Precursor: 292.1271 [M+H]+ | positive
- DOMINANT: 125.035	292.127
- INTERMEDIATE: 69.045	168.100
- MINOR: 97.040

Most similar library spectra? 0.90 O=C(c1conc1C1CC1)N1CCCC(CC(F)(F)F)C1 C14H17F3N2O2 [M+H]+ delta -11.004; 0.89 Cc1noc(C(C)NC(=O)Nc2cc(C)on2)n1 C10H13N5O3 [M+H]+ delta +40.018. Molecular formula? C12H16F3N3O2. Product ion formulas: 168.100 C7H13F3N+, 125.035 C5H5N2O2+, 69.045 C3H5N2+. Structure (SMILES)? Cn1cc(C(=O)N2CCCC(CC(F)(F)F)C2)[nH]c1=O. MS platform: Bruker timsTOF Pro 2. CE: stepped 20/40/60 eV. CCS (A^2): 157.0.
